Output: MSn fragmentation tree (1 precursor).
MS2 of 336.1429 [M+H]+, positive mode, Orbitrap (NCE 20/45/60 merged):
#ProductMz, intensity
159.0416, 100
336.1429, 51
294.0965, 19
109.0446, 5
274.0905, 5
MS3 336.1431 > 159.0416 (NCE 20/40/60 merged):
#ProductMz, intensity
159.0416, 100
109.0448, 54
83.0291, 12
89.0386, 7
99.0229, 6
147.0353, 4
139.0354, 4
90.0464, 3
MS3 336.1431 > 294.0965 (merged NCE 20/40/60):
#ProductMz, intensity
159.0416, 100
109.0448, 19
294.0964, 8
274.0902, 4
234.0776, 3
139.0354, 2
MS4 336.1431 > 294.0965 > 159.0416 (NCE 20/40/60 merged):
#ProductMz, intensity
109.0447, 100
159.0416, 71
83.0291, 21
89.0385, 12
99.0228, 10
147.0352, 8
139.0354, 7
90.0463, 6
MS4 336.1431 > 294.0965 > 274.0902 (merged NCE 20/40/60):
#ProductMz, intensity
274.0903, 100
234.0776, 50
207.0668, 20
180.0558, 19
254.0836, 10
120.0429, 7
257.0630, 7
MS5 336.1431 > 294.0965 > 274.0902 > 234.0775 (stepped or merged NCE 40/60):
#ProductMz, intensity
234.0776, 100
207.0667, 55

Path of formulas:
C16H17F3N5+ -(C8H11N5)-> C8H6F3+
C16H17F3N5+ -(C3H6)-> C13H11F3N5+ -(C5H5N5)-> C8H6F3+
C16H17F3N5+ -(C3H6)-> C13H11F3N5+ -(FH)-> C13H10F2N5+ -(F2H2)-> C13H8N5+
What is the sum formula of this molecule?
C16H16F3N5
Which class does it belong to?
Imidazopyrimidines / Purines and purine derivatives
Suggested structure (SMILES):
CC(C)n1cnc2c(NCc3cccc(C(F)(F)F)c3)ncnc21
Can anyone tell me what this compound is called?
Longdaysin
